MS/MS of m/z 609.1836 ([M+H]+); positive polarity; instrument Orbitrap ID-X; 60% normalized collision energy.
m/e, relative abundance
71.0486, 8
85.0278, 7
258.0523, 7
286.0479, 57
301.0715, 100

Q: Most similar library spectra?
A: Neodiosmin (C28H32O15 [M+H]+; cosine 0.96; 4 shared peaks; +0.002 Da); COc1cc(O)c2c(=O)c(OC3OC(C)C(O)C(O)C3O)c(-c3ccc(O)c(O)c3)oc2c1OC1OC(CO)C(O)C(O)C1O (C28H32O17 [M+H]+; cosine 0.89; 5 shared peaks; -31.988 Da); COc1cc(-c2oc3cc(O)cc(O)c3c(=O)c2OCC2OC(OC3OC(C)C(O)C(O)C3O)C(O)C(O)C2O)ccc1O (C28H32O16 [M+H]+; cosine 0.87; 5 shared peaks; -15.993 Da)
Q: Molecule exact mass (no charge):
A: 608.1741
Q: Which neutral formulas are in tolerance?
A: C24H38Cl2N6O4S2 (-1.6 ppm), C24H33N8O5PS2 (+1.7 ppm), C22H32Cl2F2N10O2S (-2.0 ppm), C22H31ClF2N8O6S (+3.2 ppm), C28H32O15 (+3.6 ppm); 453 CHNOPSFCl formulas within 5 ppm
Q: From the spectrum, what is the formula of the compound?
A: C28H32O15
Q: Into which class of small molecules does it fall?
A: Flavonoid glycosides
Q: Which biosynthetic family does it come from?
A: Shikimates and Phenylpropanoids / Flavonoids
Q: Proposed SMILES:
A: COc1ccc(-c2cc(=O)c3c(O)cc(OC4OC(COC5OC(C)C(O)C(O)C5O)C(O)C(O)C4O)cc3o2)cc1O
Q: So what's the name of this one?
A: diosmin
